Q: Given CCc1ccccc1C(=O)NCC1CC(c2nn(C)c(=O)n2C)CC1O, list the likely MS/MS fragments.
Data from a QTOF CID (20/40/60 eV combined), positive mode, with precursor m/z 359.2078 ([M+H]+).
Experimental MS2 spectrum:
77.039 5
79.055 6
91.054 3
103.055 6
105.070 23
115.055 5
133.065 100
192.114 5
209.140 3
341.198 14
359.208 7
Collision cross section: 187.9
